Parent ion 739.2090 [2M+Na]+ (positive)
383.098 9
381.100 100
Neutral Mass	358.1096
Formula	C16H20ClFN2O4
Precursor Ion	C32H40Cl2F2N4NaO8+
Rdbe	7
Instrument	Bruker timsTOF Pro 2
Collision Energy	40 eV
Ccs	258.9
